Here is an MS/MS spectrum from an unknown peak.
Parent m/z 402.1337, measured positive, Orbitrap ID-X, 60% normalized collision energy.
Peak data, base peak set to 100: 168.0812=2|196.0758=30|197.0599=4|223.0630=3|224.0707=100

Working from [M+H]+: M = 402.1337 - 1.0073 = 401.1264 Da.
Candidates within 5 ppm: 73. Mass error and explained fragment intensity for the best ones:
C24H19NO5 +0.3 ppm, 100%
C17H19N7O3S -1.5 ppm, 100%
C19H20ClN5O3 +2.4 ppm, 100%
C21H20FNO6 -2.6 ppm, 100%
Parsimony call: C24H19NO5 (+0.3 ppm, RDBE 16) beats C17H19N7O3S, which covers the fragments equally but needs more heteroatom kinds.
Explaining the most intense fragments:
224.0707 C14H10NO2+, loss of C10H10O3
196.0758 C13H10NO+, loss of C11H10O4
Identity: Oxyphenisatin acetate, C24H19NO5, structure CC(=O)Oc1ccc(C2(c3ccc(OC(C)=O)cc3)C(=O)Nc3ccccc32)cc1.
